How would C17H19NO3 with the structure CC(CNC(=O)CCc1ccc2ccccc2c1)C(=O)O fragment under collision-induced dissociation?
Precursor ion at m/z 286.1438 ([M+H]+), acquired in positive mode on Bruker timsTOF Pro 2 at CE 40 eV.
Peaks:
141.0704 [100] 155.0860 [17] 86.0608 [10] 183.0808 [9] 115.0549 [4] 153.0706 [3]
Ion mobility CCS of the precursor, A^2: 163.4
